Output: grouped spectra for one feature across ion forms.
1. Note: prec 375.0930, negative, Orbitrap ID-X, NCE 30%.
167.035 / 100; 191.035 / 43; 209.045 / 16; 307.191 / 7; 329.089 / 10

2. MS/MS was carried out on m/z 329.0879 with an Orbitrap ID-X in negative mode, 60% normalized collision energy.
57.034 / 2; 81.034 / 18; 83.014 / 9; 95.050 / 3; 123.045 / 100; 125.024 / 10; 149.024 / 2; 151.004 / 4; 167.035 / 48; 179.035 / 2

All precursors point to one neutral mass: 330.0948 from 375.0930 as [M+HCOO]-, 330.0952 from 329.0879 as [M-H]-.
Formula: C14H18O9
Fragments: from the [M-H]- precursor, 167.035 C8H7O4-, 125.024 C6H5O3-, 123.045 C7H7O2-, 83.014 C4H3O2-, 81.034 C5H5O-
Class: Organooxygen compounds / Carbohydrates and carbohydrate conjugates
Np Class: Polyketides; Phloroglucinols; Acyl phloroglucinols
Smiles: CC(=O)c1c(O)cc(OC2OC(CO)C(O)C(O)C2O)cc1O
Name: Phloracetophenone 4'-O-glucoside
Reported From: Rhododendron ferrugineum, Bursera simaruba
